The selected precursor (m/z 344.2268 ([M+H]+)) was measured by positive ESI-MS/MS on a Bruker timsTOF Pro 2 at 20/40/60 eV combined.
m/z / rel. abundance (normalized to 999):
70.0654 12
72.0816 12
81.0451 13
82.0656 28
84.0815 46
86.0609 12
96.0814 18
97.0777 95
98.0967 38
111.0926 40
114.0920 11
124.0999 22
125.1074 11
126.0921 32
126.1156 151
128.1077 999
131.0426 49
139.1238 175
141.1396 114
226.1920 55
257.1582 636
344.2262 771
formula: C16H27F2N5O
smiles: CC(CN1CCOCC1)N1CCN(Cc2nccn2C(F)F)CC1
